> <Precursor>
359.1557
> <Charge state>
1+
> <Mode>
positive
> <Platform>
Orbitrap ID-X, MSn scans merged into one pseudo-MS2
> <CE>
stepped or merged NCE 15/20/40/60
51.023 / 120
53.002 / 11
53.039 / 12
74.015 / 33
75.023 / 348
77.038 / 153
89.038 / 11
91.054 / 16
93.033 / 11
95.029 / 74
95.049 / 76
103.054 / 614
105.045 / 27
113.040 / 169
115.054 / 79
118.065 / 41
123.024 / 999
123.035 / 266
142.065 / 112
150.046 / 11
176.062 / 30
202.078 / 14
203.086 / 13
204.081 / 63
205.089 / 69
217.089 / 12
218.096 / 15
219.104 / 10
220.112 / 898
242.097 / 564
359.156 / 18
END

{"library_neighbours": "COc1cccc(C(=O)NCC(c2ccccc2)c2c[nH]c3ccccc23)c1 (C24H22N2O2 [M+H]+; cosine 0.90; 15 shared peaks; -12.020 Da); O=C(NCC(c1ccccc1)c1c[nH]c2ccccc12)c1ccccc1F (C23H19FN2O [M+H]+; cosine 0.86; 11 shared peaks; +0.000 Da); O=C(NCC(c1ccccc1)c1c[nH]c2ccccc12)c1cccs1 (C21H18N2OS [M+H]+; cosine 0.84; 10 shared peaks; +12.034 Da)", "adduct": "[M+H]+", "neutral_mass": "358.1481", "formula": "C23H19FN2O", "precursor_ion": "C23H20FN2O+", "fragments": "242.097 C15H13FNO+; 220.112 C16H14N+; 123.024 C7H4FO+; 103.054 C8H7+; 75.023 C6H3+", "diagnostic_ions": "77.038 = phenyl", "smiles": "O=C(NCC(c1ccccc1)c1c[nH]c2ccccc12)c1ccc(F)cc1"}
